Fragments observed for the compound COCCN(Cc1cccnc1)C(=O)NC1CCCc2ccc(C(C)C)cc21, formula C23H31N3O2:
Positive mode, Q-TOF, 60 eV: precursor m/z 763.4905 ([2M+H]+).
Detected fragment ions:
# | Product m/z | Intensity | Annotation
1 | 92.0501 | 132 | C6H6N+
2 | 94.0646 | 166 | C6H8N+
3 | 131.0844 | 83 | 
4 | 167.1189 | 762 | C9H15N2O+
5 | 173.1336 | 521 | C13H17+
6 | 178.0983 | 127 | C9H12N3O+
7 | 210.1249 | 325 | C10H16N3O2+
8 | 382.2496 | 999 | C23H32N3O2+
